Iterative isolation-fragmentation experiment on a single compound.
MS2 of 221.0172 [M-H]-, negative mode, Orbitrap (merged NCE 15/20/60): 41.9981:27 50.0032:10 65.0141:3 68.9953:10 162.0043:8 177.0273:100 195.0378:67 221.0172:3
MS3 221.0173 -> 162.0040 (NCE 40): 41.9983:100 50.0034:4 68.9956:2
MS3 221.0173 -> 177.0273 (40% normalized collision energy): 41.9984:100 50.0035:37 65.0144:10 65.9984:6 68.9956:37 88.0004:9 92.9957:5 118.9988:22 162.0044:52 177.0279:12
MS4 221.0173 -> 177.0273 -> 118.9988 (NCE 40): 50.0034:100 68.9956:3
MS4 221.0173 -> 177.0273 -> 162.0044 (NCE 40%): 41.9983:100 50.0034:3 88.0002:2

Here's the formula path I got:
C7H4F3N2O3- -(C2H3O2)-> C5HF3N2O-
C7H4F3N2O3- -(CO2)-> C6H4F3N2O- -(CH3)-> C5HF3N2O-
- Proposed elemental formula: C7H5F3N2O3
- Top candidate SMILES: COc1ncc(C(=O)O)c(C(F)(F)F)n1
- What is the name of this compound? 2-METHOXY-4-(TRIFLUOROMETHYL)PYRIMIDINE-5-CARBOXYLIC ACID
